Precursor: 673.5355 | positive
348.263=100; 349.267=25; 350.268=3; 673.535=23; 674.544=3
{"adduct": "[2M+Na]+", "neutral_mass": "325.2729", "formula": "C18H35N3O2", "rdbe": "3", "instrument": "Bruker timsTOF Pro 2", "collision_energy": "20 eV", "ccs": "253.7"}
